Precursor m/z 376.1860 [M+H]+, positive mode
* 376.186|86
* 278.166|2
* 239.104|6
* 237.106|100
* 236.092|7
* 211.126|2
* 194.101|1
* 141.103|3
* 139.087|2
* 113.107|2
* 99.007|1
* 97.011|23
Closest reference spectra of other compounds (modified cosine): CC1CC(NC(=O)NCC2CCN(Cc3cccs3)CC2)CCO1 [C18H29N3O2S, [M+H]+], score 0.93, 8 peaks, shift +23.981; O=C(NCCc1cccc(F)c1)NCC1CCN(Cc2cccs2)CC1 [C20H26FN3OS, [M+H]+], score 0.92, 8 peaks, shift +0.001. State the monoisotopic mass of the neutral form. 375.1781. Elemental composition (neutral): C20H26FN3OS. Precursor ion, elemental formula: C20H27FN3OS+. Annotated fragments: 237.106 C12H17N2OS+; 97.011 C5H5S+. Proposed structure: O=C(NCCc1ccccc1F)NCC1CCN(Cc2cccs2)CC1. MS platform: Bruker timsTOF Pro 2. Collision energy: 20 eV. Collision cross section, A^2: 185.9.
